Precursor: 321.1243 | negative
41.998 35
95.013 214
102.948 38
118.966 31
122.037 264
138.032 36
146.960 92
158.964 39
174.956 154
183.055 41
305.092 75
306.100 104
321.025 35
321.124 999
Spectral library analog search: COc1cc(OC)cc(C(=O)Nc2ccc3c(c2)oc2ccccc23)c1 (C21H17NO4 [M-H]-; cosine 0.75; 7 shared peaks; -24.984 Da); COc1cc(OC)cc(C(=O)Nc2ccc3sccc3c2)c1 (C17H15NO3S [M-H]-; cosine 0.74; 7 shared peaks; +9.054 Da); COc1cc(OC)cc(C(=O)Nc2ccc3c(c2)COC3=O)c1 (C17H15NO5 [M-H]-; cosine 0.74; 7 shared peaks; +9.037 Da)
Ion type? [M-H]-
Molecular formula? C19H18N2O3
Propose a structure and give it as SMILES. COc1cc(OC)cc(C(=O)Nc2cccc3nc(C)ccc23)c1
Which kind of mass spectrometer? Orbitrap ID-X
Which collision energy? stepped or merged NCE 20/45/60
